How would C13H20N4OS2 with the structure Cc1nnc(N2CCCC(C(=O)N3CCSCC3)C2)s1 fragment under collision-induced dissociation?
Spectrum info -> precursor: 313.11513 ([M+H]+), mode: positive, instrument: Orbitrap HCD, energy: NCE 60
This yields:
42.03363 <28%>
53.03829 <30%>
65.03825 <3%>
67.05383 <74%>
69.03308 <2%>
93.05704 <2%>
94.06472 <100%>
95.04874 <4%>
99.00074 <20%>
104.05244 <3%>
117.01136 <77%>
128.02731 <9%>
154.04301 <10%>
182.07454 <8%>
192.05893 <28%>
210.06961 <78%>
